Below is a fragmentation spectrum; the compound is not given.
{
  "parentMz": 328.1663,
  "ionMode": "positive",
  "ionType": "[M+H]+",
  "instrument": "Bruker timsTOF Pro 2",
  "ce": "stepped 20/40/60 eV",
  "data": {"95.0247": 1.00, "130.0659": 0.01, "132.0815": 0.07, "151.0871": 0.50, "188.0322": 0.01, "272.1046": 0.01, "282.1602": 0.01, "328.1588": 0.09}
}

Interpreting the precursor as [M+H]+ gives M = 328.1663 - 1.0073, i.e. 327.1590 Da.
Mass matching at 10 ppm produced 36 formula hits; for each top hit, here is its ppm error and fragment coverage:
C11H21N9OS +0.1 ppm, 99%
C15H22FN3O4 -1.3 ppm, 99%
C18H21N3O3 +2.2 ppm, 100%
C11H18FN9O2 +7.0 ppm, 100%
Tied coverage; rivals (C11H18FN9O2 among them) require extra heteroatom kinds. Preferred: C18H21N3O3, +2.2 ppm, RDBE 10.
Diagnostic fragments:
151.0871 C8H11N2O+, loss of C10H11NO2
132.0815 C9H10N+, loss of C9H12N2O3
95.0247 C4H3N2O+, loss of C14H19NO2
Assign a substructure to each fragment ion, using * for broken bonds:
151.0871 *C(=O)c1cnn(C(C)(C)C)c1
132.0815 *C1Cc2ccccc2CN1*
95.0247 *C(=O)c1cnn(*)c1
Verdict: C1(C(=O)O)Cc2ccccc2CN1C(=O)c1cnn(C(C)(C)C)c1 (formula C18H21N3O3).
